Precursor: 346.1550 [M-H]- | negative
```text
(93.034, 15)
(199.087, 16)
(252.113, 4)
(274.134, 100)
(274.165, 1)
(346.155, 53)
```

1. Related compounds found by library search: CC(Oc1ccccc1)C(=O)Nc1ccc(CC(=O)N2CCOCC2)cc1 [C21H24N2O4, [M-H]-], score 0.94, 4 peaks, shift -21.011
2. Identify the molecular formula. C21H21N3O2
3. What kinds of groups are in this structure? amide; benzene ring; imidazole
4. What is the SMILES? CC(Oc1ccccc1)C(=O)Nc1cccc(-c2cnc3n2CCC3)c1
5. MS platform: Orbitrap ID-X
6. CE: NCE 20
